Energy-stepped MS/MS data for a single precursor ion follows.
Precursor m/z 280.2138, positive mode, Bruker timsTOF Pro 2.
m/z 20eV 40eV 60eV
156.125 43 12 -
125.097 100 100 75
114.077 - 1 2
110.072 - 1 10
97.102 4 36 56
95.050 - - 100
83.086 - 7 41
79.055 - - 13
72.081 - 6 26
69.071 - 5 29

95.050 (C6H7O+) becomes the base peak at high energy, while 125.097 (C8H13O+) holds that role at low energy.
{"adduct": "[M+H]+", "fragments": "156.125 C6H14N5+, 125.097 C8H13O+, 97.102 C7H13+, 95.050 C6H7O+, 83.086 C6H11+, 79.055 C6H7+, 72.081 C4H10N+, 69.071 C5H9+", "formula": "C14H25N5O", "smiles": "CC(C)N(CCc1nn[nH]n1)C(=O)C1C(C)(C)C1(C)C"}
